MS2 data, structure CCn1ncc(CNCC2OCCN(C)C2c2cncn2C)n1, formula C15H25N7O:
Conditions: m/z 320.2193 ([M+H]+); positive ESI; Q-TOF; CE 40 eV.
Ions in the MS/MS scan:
S, 30-100%: m/z 125.0713 [C6H9N2O+]
M, 5-30%: m/z 100.0762 [C5H10NO+] 110.0718 [C5H8N3+] 182.1293 [C9H16N3O+]
W, 0-5%: m/z 139.0980 [C6H11N4+]
